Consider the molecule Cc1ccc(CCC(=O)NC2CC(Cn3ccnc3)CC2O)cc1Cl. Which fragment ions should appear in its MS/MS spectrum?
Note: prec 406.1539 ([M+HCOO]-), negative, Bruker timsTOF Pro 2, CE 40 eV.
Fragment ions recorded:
196.0537: 100
360.1476: 95
67.0295: 39
358.1321: 38
290.0952: 33
342.1378: 16
160.0773: 16
179.0273: 14
178.0986: 12
237.0566: 9
274.1005: 5
292.1117: 4
